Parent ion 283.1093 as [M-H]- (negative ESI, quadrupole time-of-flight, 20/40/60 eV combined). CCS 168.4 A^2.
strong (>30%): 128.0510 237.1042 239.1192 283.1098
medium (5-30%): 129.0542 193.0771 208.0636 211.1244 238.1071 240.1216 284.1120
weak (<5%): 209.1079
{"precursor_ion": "C16H15N2O3-", "neutral_losses": "CO2 (carbon dioxide) to 239.1192; CH2O2 (formic acid (or H2O + CO)) to 237.1042", "formula": "C16H16N2O3", "smiles": "O=C(O)C1CCCCN1C(=O)c1cccc2ccncc12"}
